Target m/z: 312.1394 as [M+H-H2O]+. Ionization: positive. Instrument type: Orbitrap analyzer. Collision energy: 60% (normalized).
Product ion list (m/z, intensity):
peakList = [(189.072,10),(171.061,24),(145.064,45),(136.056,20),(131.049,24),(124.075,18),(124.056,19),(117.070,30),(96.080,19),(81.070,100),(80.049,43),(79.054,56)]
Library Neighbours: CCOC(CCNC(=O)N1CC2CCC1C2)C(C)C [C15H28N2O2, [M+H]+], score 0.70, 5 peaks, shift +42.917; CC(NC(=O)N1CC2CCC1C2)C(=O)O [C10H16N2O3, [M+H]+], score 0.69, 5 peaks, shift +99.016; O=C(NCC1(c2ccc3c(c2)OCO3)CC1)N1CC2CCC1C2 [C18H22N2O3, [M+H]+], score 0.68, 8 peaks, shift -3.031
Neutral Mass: 329.1435
Formula: C17H20BNO5
Precursor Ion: C17H19BNO4+
Fragments: 145.064 C10H9O+, 81.070 C6H9+, 79.054 C6H7+
Rdbe: 9
Smiles: O=C(NC(Cc1coc2ccccc12)B(O)O)C1CC2CCC1O2
